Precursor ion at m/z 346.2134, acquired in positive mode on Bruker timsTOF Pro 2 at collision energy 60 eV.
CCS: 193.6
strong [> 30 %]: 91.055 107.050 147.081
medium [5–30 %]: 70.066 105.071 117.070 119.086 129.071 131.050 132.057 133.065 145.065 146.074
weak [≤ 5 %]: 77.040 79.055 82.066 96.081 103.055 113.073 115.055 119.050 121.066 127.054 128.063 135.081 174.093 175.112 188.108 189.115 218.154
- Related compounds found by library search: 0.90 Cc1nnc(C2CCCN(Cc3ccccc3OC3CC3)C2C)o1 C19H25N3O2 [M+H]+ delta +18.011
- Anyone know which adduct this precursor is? [M+H]+
- Neutral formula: C19H27N3O3
- Determine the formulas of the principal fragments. 147.081 C10H11O+; 119.086 C9H11+; 107.050 C7H7O+; 105.071 C8H9+; 91.055 C7H7+
- Structural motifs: amide; lactam; tertiary amine; benzene ring; piperidine; piperazine
- SMILES: O(CC)c1ccccc1C1CCN(CC(=O)N2CCNC(=O)C2)CC1
